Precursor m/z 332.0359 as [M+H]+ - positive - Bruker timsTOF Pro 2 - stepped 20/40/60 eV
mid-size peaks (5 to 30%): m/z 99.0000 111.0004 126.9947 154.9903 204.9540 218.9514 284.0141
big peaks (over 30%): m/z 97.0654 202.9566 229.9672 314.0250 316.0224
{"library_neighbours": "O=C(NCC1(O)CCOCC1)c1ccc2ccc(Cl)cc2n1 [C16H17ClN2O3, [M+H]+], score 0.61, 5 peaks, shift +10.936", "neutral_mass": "331.0281", "formula": "C13H14ClNO5S", "precursor_ion": "C13H15ClNO5S+", "name": "2-[(3aR,6aS)-hexahydro-1H-furo[3,4-c]pyrrole-5-sulfonyl]-4-chlorobenzoic acid", "smiles": "O=C(O)c1ccc(Cl)cc1S(=O)(=O)N1CC2COCC2C1"}
